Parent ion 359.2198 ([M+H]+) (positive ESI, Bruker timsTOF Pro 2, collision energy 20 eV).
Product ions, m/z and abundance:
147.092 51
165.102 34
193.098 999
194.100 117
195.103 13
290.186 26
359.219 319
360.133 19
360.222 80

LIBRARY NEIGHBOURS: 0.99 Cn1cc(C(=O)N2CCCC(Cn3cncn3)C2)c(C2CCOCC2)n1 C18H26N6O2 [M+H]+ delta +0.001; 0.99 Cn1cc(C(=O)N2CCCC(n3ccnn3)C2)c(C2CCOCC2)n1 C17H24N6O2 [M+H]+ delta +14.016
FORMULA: C18H26N6O2
SMILES: c1c(C(=O)N2CCCC(Cn3ccnn3)C2)c(C2CCOCC2)nn1C
